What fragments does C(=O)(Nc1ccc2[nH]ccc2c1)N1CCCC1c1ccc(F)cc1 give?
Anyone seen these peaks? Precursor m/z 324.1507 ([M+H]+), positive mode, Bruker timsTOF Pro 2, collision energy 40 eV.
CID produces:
productMz <- c(149.0767, 109.0453, 133.0765, 131.0609, 129.0703, 147.0610, 134.0531, 70.0652, 159.0559, 116.0497, 192.0817, 121.0455)
i <- c(100, 36, 18, 11, 7, 6, 6, 4, 3, 3, 2, 2)
ion <- c("C10H10F+", "C7H6F+", "C8H9N2+", "C8H7N2+", "C10H9+", "C10H8F+", "C9H7F+", "C4H8N+", "C9H7N2O+", "C8H6N+", "C11H11FNO+", "C8H6F+")
